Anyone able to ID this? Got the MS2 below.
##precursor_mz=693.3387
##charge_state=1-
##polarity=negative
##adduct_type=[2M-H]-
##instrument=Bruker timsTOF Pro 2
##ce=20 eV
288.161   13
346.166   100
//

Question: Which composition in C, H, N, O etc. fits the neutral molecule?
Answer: C19H25NO5
Question: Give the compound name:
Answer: 2-[2,6-dimethyl-4-(octahydro-2H-1,4-benzoxazine-4-carbonyl)phenoxy]acetic acid
Question: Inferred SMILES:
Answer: Cc1cc(C(=O)N2CCOC3CCCCC32)cc(C)c1OCC(=O)O
